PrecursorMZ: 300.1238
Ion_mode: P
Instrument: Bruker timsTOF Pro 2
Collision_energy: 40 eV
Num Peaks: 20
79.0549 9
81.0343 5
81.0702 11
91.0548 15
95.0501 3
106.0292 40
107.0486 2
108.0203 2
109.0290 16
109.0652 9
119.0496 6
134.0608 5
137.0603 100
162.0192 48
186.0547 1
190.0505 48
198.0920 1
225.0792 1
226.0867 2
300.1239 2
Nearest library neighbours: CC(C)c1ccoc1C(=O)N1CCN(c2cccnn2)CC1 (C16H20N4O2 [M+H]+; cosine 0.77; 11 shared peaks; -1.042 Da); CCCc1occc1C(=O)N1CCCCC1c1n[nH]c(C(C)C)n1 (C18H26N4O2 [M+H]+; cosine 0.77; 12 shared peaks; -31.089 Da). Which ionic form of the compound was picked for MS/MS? [M+H-NH3]+. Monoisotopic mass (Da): 316.1423. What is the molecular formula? C17H20N2O4. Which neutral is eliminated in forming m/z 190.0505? C7H10O. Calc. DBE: 9. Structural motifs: amide, benzene ring, furan. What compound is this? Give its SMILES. NC(=O)c1cc(OCC)ccc1NC(=O)c1ccoc1CCC.
